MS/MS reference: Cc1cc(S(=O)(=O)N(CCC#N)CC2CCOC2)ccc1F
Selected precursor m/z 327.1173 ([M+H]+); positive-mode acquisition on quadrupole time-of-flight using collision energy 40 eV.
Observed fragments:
strong: m/z 109.045 [C7H6F+]
medium: m/z 173.007 [C7H6FO2S+],137.051,83.029
weak: m/z 83.061 [C4H7N2+],85.065 [C5H9O+],96.081 [C6H10N+],137.108 [C8H13N2+],123.092 [C7H11N2+]
Ion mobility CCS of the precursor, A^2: 169.7
